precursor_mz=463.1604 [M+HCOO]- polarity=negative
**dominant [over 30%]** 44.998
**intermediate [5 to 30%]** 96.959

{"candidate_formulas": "C22H26O8 (-1.4 ppm), C11H22F4N10OS (-3.1 ppm), C20H26ClF3N2O2 (-3.1 ppm), C15H23F5N4O4 (-4.2 ppm); 83 CHNOPSFCl formulas within 5 ppm", "formula": "C22H26O8", "smiles": "C(O)C1C(O)c2cc3c(cc2C(c2cc(OC)c(OC)c(OC)c2)C1CO)OCO3", "name": "Picropodophyllol", "instrument": "Orbitrap ID-X", "collision_energy": "20% (normalized)"}
